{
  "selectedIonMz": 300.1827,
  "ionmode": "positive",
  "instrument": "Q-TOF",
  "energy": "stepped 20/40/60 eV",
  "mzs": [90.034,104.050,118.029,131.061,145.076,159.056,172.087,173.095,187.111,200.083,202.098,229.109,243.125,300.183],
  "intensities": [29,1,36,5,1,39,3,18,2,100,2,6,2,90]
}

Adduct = [M+H]+
Formula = C16H21N5O
Smiles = Cc1nc(C)n(-c2ccc(C(=O)N3CCNC(C)C3)cc2)n1
